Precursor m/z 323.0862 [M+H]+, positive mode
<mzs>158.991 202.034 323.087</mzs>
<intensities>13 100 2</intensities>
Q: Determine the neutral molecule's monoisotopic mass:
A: 322.0787
Q: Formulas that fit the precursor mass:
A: C15H15FN2O3S (+0.6 ppm), C10H18F4N2OS2 (-2.3 ppm), C13H19ClO7 (-9.3 ppm), C12H19FN2O3S2 (-9.9 ppm); 84 CHNOPSFCl formulas within 10 ppm
Q: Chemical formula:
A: C15H15FN2O3S
Q: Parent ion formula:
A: C15H16FN2O3S+
Q: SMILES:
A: CN(CC(=O)Nc1ccccc1)S(=O)(=O)c1ccccc1F
Q: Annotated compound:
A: 2-(N-methyl-2-fluorobenzenesulfonamido)-N-phenylacetamide
Q: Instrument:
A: Bruker timsTOF Pro 2
Q: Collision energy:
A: 20 eV
Q: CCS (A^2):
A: 168.6
